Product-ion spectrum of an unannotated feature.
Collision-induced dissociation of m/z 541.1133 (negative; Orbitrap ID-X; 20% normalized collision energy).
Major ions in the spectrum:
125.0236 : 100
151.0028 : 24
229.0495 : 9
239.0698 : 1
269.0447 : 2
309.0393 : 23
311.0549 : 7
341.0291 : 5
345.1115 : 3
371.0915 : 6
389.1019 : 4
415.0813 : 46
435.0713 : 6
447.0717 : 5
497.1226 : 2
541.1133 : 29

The [M-H]- assignment implies a neutral mass of 541.1133 + 1.0073 = 542.1206 Da.
For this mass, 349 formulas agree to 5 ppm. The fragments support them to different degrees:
C24H23FN6O4S2 -0.1 ppm, 100%
C24H23N4O9P +0.6 ppm, 100%
C20H20F2N6O10 -0.6 ppm, 100%
C30H22O10 -1.3 ppm, 100%
Candidate C30H22O10 preferred (-1.3 ppm, RDBE 20); candidates such as C24H23N4O9P achieve the same coverage only with more heteroatom kinds.
Fragment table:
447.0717 C24H15O9-, loss of C6H6O
435.0713 C23H15O9-, loss of C7H6O
415.0813 C24H15O7-, loss of C6H6O3
371.0915 C23H15O5-, loss of C7H6O5
311.0549 C17H11O6-, loss of C13H10O4
309.0393 C17H9O6-, loss of C13H12O4
229.0495 C13H9O4-, loss of C17H12O6
151.0028 C7H3O4-, loss of C23H18O6
125.0236 C6H5O3-, loss of C24H16O7
Formula C30H22O10 - structure O=C1c2c(O)cc(O)cc2OC(c2ccc(O)cc2)C1C1C(=O)c2c(O)cc(O)cc2OC1c1ccc(O)cc1.
Biosynthesis-based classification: Shikimates and Phenylpropanoids / Flavonoids
Source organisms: Stellera chamaejasme, Wikstroemia sikokiana and 6 more
